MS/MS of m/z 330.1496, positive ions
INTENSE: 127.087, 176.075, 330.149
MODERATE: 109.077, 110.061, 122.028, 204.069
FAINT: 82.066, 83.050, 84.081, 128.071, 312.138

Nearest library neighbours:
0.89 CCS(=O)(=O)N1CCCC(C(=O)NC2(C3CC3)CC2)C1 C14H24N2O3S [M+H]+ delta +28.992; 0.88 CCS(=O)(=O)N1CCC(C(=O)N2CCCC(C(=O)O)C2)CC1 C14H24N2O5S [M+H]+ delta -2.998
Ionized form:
[M+H]+
From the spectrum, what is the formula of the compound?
C14H23N3O4S
Which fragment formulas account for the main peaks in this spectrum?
176.075 C7H14NO2S+; 127.087 C6H11N2O+; 122.028 C3H8NO2S+; 109.077 C6H9N2+; 84.081 C5H10N+
Proposed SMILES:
CCS(=O)(=O)N1CCC(c2nc(C3CCOCC3)no2)CC1
Which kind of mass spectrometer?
Bruker timsTOF Pro 2
Which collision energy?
20 eV
